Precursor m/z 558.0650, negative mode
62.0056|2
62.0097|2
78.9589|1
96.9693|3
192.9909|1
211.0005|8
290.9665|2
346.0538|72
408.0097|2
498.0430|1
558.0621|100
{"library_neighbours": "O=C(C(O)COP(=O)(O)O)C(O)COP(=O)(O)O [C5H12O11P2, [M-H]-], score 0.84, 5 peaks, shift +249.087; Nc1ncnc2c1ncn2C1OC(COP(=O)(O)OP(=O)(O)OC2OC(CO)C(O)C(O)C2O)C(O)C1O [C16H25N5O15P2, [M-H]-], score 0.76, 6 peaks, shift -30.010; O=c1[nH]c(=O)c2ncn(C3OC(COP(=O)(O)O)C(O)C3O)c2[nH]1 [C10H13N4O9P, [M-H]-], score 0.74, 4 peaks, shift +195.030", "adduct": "[M-H]-", "neutral_mass": "559.0717", "formula": "C15H23N5O14P2", "fragments": "211.0005 C5H8O7P-", "name": "Adenosine 5'-diphosphoribose", "smiles": "Nc1ncnc2c1ncn2C1OC(COP(=O)(O)OP(=O)(O)OCC(O)C(O)C(O)C=O)C(O)C1O", "reported_from": "Phaseolus vulgaris", "instrument": "Orbitrap ID-X", "collision_energy": "NCE 20"}
